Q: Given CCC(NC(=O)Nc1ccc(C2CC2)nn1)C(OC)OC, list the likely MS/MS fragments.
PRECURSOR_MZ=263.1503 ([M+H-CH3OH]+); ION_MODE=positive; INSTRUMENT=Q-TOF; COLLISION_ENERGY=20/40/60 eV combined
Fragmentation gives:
STRONG (30-100%): [136.0881 [C7H10N3+]; 162.0672 [C8H8N3O+]; 231.1246 [C12H15N4O+]]
MEDIUM (5-30%): [92.0498; 102.0921 [C5H12NO+]; 119.0614 [C7H7N2+]; 263.1502 [C13H19N4O2+]]
WEAK (0-5%): [79.0296 [C4H3N2+]; 80.0501 [C5H6N+]; 107.0247 [C5H3N2O+]; 109.0767; 134.0721 [C7H8N3+]; 135.0568; 188.1191]
